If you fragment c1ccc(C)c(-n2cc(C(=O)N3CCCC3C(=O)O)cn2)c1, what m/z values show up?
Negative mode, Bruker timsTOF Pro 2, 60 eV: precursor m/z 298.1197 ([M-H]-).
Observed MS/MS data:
strong (>30%): 129.0576 130.0658 183.0569 [C11H7N2O-]
medium (5-30%): 65.9982 [C3NO-] 106.0662 114.0553 [C5H8NO2-] 115.0556 116.0504 155.0610 [C10H7N2-] 156.0459 [C10H6NO-] 158.0614 169.0408 [C10H5N2O-]
